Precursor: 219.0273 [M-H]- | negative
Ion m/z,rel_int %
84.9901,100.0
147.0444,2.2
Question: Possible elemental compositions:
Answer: C7H9F5S (+0.3 ppm), C9H7F3O3 (-0.7 ppm), C5H6F2N6S (+1.4 ppm), C7H12N2O2S2 (+2.5 ppm); 8 CHNOPSFCl formulas within 5 ppm
Question: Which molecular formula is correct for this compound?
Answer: C9H7F3O3
Question: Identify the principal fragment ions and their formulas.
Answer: 84.9901 CF3O-
Question: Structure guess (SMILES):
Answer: FC(F)(F)Oc1ccc(CC(=O)O)cc1
Question: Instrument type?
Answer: Orbitrap ID-X
Question: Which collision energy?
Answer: NCE 60%
